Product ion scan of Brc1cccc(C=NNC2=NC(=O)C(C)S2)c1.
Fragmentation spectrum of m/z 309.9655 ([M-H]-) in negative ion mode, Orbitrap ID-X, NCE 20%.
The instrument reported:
129.0119:3 = C4H5N2OS-
221.9661:23 = C8H5BrN3-
309.9645:100 = C11H9BrN3OS-
